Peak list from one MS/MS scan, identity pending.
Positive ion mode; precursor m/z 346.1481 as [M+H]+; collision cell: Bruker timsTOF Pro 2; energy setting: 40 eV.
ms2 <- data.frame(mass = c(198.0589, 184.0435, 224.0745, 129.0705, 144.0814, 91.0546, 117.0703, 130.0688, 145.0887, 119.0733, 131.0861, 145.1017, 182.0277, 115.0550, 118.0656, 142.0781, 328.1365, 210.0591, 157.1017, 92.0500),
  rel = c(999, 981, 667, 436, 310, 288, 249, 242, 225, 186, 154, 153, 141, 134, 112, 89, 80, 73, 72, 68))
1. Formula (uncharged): C19H23NO3S
2. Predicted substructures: alcohol; aniline nitrogen; benzene ring; piperidine
3. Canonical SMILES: CS(=O)(=O)c1ccccc1N1CCC(c2ccccc2)C(CO)C1
